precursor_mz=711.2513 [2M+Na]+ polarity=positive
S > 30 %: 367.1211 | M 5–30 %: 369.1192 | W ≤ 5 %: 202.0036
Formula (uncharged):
C17H20N4O2S
Which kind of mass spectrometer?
Bruker timsTOF Pro 2
Which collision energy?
40 eV
CCS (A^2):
247.6
